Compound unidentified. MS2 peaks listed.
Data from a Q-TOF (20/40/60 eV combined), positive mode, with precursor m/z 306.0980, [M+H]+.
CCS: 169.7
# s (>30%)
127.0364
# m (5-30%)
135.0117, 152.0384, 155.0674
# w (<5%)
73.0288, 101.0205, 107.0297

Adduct [M+H]+ -> M = 306.0980 - 1.0073 = 305.0907 Da
Of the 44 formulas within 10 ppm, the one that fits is C13H17F2NO3S (+3.3 ppm, RDBE 5).
The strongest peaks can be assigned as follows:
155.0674 C9H9F2+, loss of C4H9NO3S
152.0384 C4H10NO3S+, loss of C9H8F2
135.0117 C4H7O3S+, loss of C9H11F2N
127.0364 C7H5F2+, loss of C6H13NO3S
Structural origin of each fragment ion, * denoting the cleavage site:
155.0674 *C(CC)c1cc(F)ccc1F
152.0384 *NC(=O)CCS(C)(=O)=O
135.0117 *C(=O)CCS(C)(=O)=O
127.0364 *C(*)c1cc(F)ccc1F
Structure: CCC(NC(=O)CCS(C)(=O)=O)c1cc(F)ccc1F (C13H17F2NO3S).
